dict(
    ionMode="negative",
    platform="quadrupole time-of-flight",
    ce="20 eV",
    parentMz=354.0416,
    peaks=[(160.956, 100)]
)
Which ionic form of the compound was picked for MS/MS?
[M-H]-
Theoretical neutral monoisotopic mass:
355.0490
Write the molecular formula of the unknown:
C15H15Cl2N3O3
Report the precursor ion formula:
C15H14Cl2N3O3-
Best-matching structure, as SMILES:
Cc1n[nH]c(=O)c(C(=O)NCCOc2cccc(Cl)c2Cl)c1C
